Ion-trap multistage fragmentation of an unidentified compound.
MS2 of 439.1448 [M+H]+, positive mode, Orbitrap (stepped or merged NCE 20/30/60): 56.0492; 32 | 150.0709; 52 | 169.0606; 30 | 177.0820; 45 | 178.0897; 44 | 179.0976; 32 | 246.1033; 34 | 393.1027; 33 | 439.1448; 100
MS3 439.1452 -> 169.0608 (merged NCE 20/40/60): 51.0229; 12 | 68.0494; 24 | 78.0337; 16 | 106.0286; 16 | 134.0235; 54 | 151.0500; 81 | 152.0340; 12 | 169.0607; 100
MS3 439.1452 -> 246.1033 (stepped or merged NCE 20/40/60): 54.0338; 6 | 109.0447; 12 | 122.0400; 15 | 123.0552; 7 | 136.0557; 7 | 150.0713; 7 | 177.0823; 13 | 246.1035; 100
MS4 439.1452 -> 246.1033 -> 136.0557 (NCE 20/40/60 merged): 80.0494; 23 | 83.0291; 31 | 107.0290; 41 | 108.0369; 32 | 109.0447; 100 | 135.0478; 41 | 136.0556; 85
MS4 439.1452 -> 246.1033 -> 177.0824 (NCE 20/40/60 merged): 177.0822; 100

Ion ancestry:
C19H24FN4O5S+ -(C12H15FN2O2S)-> C7H9N2O3+
formula: C19H23FN4O5S
smiles: CCOC(=O)C1=CN(CC(=O)N2CCN(c3ccc(F)cc3)CC2)S(=O)(=O)N=C1C
